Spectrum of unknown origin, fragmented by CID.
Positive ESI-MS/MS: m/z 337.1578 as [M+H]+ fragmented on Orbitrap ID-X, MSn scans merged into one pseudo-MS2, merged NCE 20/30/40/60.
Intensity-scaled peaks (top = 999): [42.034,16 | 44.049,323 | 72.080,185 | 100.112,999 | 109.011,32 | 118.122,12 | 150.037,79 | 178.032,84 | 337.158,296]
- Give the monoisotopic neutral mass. 336.1508
- State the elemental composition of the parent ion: C17H25N2O3S+
- Main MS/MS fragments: 178.032 C9H8NOS+; 150.037 C8H8NS+; 100.112 C6H14N+; 72.080 C4H10N+; 44.049 C2H6N+
- Peak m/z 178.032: C9H8NOS+
- Precursor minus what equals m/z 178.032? C8H17NO2
- Neutral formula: C17H24N2O3S
- Double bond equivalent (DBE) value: 7
- Functional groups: ester; lactam; tertiary amine; thioether; benzene ring
- Suggested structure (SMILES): CCN(CC)CCOC(=O)CC1(C)Sc2ccccc2NC1=O
